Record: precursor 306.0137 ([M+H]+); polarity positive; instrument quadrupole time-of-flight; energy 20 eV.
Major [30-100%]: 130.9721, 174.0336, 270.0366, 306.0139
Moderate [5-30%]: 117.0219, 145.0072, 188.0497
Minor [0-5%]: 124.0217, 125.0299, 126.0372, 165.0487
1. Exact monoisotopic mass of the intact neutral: 305.0059
2. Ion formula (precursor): C10H13ClN3O2S2+
3. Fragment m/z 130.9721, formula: C5H4ClS+
4. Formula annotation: C10H12ClN3O2S2
5. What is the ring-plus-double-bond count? 6
6. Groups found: sulfonamide, thiophene, pyrazole, aryl chloride
7. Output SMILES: CN(Cc1ccc(Cl)s1)S(=O)(=O)c1ccnn1C
